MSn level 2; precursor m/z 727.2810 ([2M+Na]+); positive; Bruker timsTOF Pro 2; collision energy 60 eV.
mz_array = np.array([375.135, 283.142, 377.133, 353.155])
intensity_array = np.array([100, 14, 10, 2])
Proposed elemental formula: C17H24N2O4S. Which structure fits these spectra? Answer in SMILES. c1(CC2CCCN2C(=O)CN2CCCS2(=O)=O)ccccc1OC. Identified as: 2-(2-{2-[(2-methoxyphenyl)methyl]pyrrolidin-1-yl}-2-oxoethyl)-1lambda6,2-thiazolidine-1,1-dione.
